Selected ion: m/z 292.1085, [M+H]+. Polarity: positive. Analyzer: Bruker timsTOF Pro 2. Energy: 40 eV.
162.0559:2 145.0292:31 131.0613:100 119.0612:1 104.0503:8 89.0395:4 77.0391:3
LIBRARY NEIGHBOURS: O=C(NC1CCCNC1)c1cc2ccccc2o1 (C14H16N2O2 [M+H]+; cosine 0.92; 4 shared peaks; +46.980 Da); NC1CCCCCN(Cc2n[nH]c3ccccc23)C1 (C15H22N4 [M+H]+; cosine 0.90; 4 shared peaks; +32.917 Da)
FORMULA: C17H13N3O2
FRAGMENTS: 145.0292 C9H5O2+; 131.0613 C8H7N2+; 89.0395 C7H5+
RDBE: 13
SMILES: O=C(NCc1nc2ccccc2[nH]1)c1cc2ccccc2o1
